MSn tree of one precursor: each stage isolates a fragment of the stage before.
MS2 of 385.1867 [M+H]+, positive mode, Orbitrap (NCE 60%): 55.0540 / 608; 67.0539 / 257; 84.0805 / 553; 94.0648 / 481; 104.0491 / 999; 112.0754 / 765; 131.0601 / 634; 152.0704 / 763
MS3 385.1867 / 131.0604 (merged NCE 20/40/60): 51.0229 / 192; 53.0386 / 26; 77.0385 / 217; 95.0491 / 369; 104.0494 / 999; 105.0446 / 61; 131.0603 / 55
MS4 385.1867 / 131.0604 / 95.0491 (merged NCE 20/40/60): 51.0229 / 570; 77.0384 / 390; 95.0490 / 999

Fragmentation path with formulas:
C20H25N4O4+, minus C12H18N2O4 gives C8H7N2+
Q: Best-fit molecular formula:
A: C20H24N4O4
Q: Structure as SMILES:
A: O=C(NCC1CC1)C1CCCN(C(=O)Cn2nc(-c3ccccc3)oc2=O)C1
